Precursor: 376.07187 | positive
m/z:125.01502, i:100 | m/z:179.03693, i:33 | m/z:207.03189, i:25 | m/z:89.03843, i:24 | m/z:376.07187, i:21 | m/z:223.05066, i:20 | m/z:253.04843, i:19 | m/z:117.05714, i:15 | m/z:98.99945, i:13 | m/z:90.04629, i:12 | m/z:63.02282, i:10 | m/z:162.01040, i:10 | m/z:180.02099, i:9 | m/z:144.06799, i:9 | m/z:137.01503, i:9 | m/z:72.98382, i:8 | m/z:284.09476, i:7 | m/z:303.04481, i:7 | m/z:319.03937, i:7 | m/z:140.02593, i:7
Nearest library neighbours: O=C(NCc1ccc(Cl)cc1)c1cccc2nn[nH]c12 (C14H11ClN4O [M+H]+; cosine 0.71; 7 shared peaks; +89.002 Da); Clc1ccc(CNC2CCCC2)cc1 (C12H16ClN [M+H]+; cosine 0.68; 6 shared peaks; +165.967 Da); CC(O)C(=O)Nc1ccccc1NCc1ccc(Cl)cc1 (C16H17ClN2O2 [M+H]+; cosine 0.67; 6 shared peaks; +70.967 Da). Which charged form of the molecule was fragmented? [M+H]+. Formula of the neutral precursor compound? C17H15Cl2N5O. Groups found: amide; benzene ring; aryl chloride. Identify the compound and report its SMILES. Cc1ccc(NC(=O)c2nnn(Cc3ccccc3Cl)c2N)c(Cl)c1. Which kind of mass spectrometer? Orbitrap ID-X, MSn scans merged into one pseudo-MS2. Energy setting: merged NCE 15/20/40/60.
